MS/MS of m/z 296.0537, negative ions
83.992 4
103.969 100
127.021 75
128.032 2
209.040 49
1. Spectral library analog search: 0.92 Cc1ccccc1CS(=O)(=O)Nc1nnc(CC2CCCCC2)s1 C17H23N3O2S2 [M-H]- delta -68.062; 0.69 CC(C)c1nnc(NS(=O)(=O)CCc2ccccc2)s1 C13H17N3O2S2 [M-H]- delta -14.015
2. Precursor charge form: [M-H]-
3. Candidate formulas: C12H15N3O2S2 (+1.4 ppm), C9H11ClF3N5O (+1.9 ppm), C8H15ClF3NO5 (+6.4 ppm), C12H9F6NO (+7.2 ppm), C12H7F4N5 (-9.4 ppm); 52 CHNOPSFCl formulas within 10 ppm
4. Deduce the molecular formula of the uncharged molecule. C12H15N3O2S2
5. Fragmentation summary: 127.021 C6H7OS-; 83.992 C3H2NS-
6. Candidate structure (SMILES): CCc1nnc(NS(=O)(=O)Cc2ccccc2C)s1
7. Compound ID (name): N-(5-ethyl-1,3,4-thiadiazol-2-yl)-1-(2-methylphenyl)methanesulfonamide
8. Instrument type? Bruker timsTOF Pro 2
9. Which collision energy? 40 eV
10. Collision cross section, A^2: 163.5
